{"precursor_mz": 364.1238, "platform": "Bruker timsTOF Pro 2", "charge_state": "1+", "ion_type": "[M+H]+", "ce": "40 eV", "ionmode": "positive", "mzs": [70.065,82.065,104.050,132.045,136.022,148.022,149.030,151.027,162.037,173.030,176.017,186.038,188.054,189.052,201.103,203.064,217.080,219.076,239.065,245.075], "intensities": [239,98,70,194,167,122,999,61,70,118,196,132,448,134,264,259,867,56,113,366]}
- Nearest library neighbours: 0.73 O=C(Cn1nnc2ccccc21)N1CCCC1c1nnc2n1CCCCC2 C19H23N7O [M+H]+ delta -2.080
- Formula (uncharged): C19H17N5OS
- Can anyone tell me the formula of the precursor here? C19H18N5OS+
- What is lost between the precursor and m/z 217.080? C7H5N3O
- Diagnostic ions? 70.065 = pyrrolinium (proline/pyrrolidine immonium)
- Inferred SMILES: O=C(Cn1nnc2ccccc21)N1CCCC1c1nc2ccccc2s1
